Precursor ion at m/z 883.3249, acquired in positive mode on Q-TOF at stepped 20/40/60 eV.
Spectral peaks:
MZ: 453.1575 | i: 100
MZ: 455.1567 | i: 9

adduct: [2M+Na]+
formula: C21H26N4O4S
precursor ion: C42H52N8NaO8S2+
